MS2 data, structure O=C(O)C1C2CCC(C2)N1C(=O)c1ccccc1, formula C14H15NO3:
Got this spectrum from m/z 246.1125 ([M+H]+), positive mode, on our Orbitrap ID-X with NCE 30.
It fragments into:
96.080 15, 105.033 100, 200.107 14
